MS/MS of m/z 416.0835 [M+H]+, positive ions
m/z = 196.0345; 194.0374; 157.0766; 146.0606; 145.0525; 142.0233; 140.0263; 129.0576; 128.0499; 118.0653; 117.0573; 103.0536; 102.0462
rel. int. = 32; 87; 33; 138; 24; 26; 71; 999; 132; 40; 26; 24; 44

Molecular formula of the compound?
C20H18ClN3O3S
Determine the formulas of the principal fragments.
146.0606 C9H8NO+, 129.0576 C9H7N+, 128.0499 C9H6N+
Unsaturation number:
13
Suggested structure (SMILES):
CN(C1CCN(c2ccccc2Cl)C1=O)S(=O)(=O)c1cccc2cnccc12
Name:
N-[1-(2-chlorophenyl)-2-oxopyrrolidin-3-yl]-N-methylisoquinoline-5-sulfonamide
Which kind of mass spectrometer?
Bruker timsTOF Pro 2
Which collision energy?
60 eV
CCS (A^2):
192.4
